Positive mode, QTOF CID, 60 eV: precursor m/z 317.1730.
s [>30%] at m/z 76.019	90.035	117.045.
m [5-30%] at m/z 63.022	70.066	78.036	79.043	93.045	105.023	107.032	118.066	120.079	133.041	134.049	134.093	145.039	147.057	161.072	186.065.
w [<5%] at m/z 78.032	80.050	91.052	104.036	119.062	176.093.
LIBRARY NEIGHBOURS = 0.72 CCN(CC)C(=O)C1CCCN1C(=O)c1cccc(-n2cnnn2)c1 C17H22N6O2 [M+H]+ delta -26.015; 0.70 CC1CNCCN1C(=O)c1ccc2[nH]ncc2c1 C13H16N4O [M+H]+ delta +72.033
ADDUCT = [M+H]+
FORMULA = C15H20N6O2
FRAGMENTS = 93.045 C5H5N2+, 90.035 C6H4N+, 79.043 C5H5N+, 78.036 C5H4N+, 76.019 C5H2N+
RDBE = 9
SMILES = CCNC(=O)C(NC(=O)c1cncc(-n2ccnn2)c1)C(C)C
